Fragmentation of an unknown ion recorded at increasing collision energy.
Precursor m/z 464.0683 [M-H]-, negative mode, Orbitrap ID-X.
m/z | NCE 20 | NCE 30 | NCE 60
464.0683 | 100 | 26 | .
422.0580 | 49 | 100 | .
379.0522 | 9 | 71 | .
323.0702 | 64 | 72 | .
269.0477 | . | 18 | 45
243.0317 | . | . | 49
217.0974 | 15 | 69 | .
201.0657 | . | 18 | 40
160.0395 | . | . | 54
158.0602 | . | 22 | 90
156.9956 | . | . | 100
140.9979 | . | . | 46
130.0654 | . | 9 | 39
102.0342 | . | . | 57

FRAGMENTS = 422.0580 C18H17ClN3O5S-; 379.0522 C17H16ClN2O4S-; 217.0974 C12H13N2O2-; 102.0342 C7H4N-
FORMULA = C20H20ClN3O6S
NAME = N-(4-{3-[(5-CHLORO-2-METHOXYPHENYL)SULFAMOYL]-4-METHOXYPHENYL}-3-METHYL-1,2-OXAZOL-5-YL)ACETAMIDE
SMILES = COc1ccc(Cl)cc1NS(=O)(=O)c1cc(-c2c(C)noc2NC(C)=O)ccc1OC
